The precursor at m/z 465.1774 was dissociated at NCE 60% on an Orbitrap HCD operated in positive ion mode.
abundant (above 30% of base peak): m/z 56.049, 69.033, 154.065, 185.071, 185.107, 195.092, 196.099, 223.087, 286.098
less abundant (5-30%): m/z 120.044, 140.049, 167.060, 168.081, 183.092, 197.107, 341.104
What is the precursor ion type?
[M+H]+
Exact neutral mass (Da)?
464.1696
So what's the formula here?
C24H24N4O6
Major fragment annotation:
286.098 C18H12N3O+; 223.087 C14H11N2O+; 196.099 C13H12N2+; 195.092 C13H11N2+; 185.107 C12H13N2+; 185.071 C11H9N2O+; 154.065 C11H8N+; 56.049 C3H6N+
Proposed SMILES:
COC(=O)C(CC1(O)c2ccccc2N2C(=O)C(C)(C)N(O)C21)n1cnc2ccccc2c1=O
So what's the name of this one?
Tryptoquivaline R
